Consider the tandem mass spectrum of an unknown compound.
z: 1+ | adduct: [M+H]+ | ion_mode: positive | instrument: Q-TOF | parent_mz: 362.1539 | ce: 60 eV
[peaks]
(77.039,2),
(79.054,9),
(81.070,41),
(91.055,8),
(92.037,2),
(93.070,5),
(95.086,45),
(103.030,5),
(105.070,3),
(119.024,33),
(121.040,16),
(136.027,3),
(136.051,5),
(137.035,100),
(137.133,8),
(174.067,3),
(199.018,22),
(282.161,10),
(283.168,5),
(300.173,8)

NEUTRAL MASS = 361.1460
PRECURSOR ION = C18H24N3O3S+
FRAGMENTS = 121.040 C6H5N2O+, 95.086 C7H11+, 81.070 C6H9+
FORMULA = C18H23N3O3S
RDBE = 9
GROUPS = sulfone; pyridine
SMILES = CS(=O)(=O)c1cc(-c2noc(C3CCC4CCCCC4C3)n2)ccn1
